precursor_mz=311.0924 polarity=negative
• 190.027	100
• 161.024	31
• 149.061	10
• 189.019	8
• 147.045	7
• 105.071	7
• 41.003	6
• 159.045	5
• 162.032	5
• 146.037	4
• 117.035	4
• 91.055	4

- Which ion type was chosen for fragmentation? [M-H]-
- Formula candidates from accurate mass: C18H16O5 (-0.3 ppm), C13H19F3O3S (-3.3 ppm), C13H16F4O4 (+3.9 ppm), C15H17FO6 (-4.0 ppm), C11H18F6OS (+4.6 ppm); 29 CHNOPSFCl formulas within 5 ppm
- Write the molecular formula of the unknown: C18H16O5
- Class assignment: Benzenoids > Phenols > Methoxyphenols
- Which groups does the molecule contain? lactone, phenol, methoxy, benzene ring
- What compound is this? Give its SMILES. COc1ccc(C2=CC(=O)OC2Cc2ccc(O)cc2)c(O)c1
- Compound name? Puerol B
- Instrument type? Orbitrap ID-X
- Energy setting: 60% (normalized)
